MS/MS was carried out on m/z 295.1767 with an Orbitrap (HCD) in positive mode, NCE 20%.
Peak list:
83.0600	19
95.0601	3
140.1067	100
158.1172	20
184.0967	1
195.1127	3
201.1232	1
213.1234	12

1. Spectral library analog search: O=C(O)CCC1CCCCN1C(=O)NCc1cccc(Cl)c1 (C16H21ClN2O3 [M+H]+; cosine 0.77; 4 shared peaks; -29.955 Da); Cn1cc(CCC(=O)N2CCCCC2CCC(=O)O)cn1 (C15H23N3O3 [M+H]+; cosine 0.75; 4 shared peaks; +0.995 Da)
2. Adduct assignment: [M+H]+
3. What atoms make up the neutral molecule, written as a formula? C14H22N4O3
4. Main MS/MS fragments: 213.1234 C10H17N2O3+, 195.1127 C10H15N2O2+, 158.1172 C8H16NO2+, 140.1067 C8H14NO+, 83.0600 C4H7N2+
5. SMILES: Cc1[nH]ncc1CNC(=O)N1CCCCC1CCC(=O)O
